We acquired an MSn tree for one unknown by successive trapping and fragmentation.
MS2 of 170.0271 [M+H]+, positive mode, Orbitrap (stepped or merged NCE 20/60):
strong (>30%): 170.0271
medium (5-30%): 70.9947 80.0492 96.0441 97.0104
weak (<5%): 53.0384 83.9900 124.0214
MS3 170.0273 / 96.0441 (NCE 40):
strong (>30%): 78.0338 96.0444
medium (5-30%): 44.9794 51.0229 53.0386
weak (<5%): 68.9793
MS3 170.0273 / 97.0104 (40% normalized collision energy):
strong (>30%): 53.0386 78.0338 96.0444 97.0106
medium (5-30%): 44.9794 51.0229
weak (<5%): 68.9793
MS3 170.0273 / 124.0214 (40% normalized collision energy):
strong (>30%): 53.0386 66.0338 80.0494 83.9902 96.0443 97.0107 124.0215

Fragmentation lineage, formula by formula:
C7H8NO2S+, minus CH2O2 gives C6H6NS+
From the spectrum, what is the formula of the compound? C7H7NO2S
Annotated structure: O=C(O)c1nc2c(s1)CCC2
